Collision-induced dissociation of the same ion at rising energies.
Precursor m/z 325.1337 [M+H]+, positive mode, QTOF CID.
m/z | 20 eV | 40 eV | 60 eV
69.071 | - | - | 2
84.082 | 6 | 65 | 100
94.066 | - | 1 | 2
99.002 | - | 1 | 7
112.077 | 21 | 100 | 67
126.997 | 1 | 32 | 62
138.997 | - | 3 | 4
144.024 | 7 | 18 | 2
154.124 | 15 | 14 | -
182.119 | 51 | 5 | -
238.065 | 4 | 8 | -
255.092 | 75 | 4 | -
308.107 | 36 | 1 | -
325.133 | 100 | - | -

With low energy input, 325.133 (C14H21N4O3S+) is the prominent product ion; with high energy input, 84.082 (C5H10N+) is.
FRAGMENTS: 308.107 C14H18N3O3S+; 255.092 C10H15N4O2S+; 182.119 C10H16NO2+; 154.124 C9H16NO+; 144.024 C4H6N3OS+; 126.997 C4H3N2OS+; 112.077 C6H10NO+; 84.082 C5H10N+
FORMULA: C14H20N4O3S
SMILES: CCCC(=O)N1CCCC(C(=O)Nc2nc(C(N)=O)cs2)C1
